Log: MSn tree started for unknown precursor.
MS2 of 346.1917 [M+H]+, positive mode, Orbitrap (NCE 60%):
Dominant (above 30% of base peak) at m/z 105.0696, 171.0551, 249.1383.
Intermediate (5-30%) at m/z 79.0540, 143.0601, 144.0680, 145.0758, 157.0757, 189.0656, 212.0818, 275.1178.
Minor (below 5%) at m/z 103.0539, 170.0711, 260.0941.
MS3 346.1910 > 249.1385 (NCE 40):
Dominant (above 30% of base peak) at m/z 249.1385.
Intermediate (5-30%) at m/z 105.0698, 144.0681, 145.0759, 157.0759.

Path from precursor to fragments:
C22H24N3O+ -(C5H7NO)-> C17H17N2+
1. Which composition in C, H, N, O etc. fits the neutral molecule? C22H23N3O
2. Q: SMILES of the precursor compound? Cc1ccccc1Cn1cc(-c2ccncc2)cc1C(=O)NCC1CC1
3. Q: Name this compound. N-(CYCLOPROPYLMETHYL)-1-[(2-METHYLPHENYL)METHYL]-4-(PYRIDIN-4-YL)-1H-PYRROLE-2-CARBOXAMIDE
